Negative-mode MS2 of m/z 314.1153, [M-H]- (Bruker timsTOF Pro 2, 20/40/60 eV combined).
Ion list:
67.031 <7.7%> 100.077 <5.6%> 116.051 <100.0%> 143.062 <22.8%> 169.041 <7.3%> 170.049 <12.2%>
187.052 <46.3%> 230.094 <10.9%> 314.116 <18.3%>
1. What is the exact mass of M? 315.1219
2. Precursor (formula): C16H16N3O4-
3. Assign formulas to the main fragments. 230.094 C12H12N3O2-; 170.049 C10H6N2O-; 143.062 C9H7N2-; 116.051 C8H6N-; 67.031 C3H3N2-
4. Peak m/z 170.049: C10H6N2O-
5. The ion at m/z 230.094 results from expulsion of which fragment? C4H4O2
6. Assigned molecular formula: C16H17N3O4
7. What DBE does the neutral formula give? 10
8. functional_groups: carboxylic acid; amide; benzene ring; morpholine; pyrazole
9. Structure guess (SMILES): O=C(O)CC1CN(C(=O)c2ccccc2-n2cccn2)CCO1
